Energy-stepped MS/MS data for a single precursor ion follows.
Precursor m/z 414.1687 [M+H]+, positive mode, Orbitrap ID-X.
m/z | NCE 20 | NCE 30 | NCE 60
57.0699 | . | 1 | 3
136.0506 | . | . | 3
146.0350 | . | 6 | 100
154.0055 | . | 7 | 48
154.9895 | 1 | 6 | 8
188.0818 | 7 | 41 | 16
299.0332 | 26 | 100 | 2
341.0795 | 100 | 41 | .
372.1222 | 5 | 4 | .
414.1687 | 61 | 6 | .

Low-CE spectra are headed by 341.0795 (C17H14ClN4O2+); high-CE spectra are headed by 146.0350 (C7H4N3O+).
Exercise: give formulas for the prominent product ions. 341.0795 C17H14ClN4O2+; 299.0332 C14H8ClN4O2+; 188.0818 C10H10N3O+; 154.0055 C7H5ClNO+; 146.0350 C7H4N3O+. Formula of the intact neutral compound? C21H24ClN5O2. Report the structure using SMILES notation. CC(C)CNC(=O)c1ccc(NC(=O)c2cnc3c(cnn3C(C)C)c2)cc1Cl.
